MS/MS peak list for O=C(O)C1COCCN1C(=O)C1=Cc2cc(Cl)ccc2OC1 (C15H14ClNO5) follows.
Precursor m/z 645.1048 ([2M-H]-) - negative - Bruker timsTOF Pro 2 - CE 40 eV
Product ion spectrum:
126.9964 2
165.0112 13
190.9898 2
209.0011 30
248.0485 8
278.0587 100
322.0478 46
CCS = 229.5
